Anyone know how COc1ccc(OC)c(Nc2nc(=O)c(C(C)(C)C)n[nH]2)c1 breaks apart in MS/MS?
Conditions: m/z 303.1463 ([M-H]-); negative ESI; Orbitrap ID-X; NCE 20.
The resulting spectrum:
**SHORT [<5%]** 273.099
**MEDIUM [5-30%]** 163.050 288.121
**TALL [>30%]** 303.145
